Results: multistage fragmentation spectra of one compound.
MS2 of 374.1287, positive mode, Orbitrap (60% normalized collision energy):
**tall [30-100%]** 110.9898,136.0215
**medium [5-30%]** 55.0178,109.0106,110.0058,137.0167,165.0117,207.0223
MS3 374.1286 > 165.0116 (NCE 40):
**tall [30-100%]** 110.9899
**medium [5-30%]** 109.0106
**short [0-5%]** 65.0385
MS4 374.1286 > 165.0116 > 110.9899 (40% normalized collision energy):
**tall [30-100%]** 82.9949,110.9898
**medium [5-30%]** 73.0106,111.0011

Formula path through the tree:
C17H20N5O3S+ -(C10H15N3O2)-> C7H5N2OS+ -(C2H2N2)-> C5H3OS+
Question: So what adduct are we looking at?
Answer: [M+H]+
Question: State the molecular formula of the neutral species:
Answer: C17H19N5O3S
Question: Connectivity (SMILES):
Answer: n1nc(CCC(=O)N2CCC(c3nc(C)no3)CC2)oc1-c1ccsc1
